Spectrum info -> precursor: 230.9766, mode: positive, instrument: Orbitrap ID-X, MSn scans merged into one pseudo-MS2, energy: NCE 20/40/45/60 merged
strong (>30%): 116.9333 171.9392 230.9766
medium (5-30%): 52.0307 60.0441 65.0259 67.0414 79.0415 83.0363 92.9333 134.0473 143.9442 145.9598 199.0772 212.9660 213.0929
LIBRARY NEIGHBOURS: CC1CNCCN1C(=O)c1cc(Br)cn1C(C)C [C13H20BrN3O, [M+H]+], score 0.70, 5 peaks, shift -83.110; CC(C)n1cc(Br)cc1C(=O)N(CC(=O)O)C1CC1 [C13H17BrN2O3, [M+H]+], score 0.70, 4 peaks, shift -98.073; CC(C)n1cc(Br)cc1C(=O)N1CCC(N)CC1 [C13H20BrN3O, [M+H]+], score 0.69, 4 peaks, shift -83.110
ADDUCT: [M+H]+
FORMULA: C7H7BrN2O2
CLASS: Organic acids and derivatives > Carboxylic acids and derivatives
GROUPS: lactam; alcohol; aryl bromide
NAME: Mukanadin C
SMILES: O=C1NCC(O)n2cc(Br)cc21
